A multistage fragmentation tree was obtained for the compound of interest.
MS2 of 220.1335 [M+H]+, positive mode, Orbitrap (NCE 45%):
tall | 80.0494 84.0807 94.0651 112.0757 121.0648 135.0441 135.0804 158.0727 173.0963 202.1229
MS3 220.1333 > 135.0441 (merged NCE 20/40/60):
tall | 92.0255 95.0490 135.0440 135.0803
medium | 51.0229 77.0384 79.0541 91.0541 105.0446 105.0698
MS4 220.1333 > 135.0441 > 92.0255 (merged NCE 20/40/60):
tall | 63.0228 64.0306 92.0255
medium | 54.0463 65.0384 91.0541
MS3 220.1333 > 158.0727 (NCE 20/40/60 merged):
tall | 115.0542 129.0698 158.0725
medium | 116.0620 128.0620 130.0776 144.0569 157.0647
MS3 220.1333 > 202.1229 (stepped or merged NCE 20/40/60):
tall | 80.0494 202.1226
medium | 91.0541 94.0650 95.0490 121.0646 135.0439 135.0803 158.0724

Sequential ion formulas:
C13H18NO2+ -(C5H11N)-> C8H7O2+ -(C2H3O)-> C6H4O+
C13H18NO2+ -(C2H8NO)-> C11H10O+
C13H18NO2+ -(H2O)-> C13H16NO+
FORMULA	C13H17NO2
SMILES	C1(C(=O)c2ccc(OC)cc2)CCNCC1
